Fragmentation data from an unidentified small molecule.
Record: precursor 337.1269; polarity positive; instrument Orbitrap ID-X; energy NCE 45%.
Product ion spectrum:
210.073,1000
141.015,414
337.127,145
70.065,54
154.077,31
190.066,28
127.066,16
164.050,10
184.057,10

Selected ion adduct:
[M+H]+
Which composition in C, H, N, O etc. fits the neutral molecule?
C16H15F3N4O
What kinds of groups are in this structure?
amide; aniline nitrogen; benzene ring; piperazine; pyrimidine; aryl fluoride
Annotation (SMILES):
Cc1ncnc(N2CCN(C(=O)c3c(F)cccc3F)CC2)c1F
